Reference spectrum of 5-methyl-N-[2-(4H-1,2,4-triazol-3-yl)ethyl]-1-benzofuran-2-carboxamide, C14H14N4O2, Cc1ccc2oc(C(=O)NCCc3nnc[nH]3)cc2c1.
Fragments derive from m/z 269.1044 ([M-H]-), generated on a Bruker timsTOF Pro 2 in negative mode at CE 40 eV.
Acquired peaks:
82.0413;3 "C3H4N3-" / 130.0420;3 / 131.0500;100 "C9H7O-" / 137.0469;21 "C5H5N4O-"
Ion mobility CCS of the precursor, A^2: 169.2
